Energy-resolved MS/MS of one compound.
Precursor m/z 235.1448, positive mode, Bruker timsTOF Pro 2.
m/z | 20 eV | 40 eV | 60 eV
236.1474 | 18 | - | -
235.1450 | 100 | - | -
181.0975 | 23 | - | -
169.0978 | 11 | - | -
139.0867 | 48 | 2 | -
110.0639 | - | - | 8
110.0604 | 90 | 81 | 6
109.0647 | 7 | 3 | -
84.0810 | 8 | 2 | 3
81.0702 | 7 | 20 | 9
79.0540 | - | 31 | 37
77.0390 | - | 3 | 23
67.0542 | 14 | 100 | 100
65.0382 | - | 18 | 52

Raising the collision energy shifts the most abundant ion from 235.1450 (C13H19N2O2+) to 67.0542 (C5H7+).
adduct: [M+H-H2O]+
formula: C13H20N2O3
smiles: O=C(O)C(CNC(=O)N1CC2CC1C2)C1CCC1
